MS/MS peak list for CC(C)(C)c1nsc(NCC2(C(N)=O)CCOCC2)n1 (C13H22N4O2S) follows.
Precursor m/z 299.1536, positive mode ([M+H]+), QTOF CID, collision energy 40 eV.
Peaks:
67.054 3
79.054 3
82.065 4
84.081 5
97.065 23
116.053 11
144.048 2
153.048 2
158.075 11
170.075 100
171.060 3
172.071 6
184.055 9
224.122 3
254.133 21
CCS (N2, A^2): 170.1
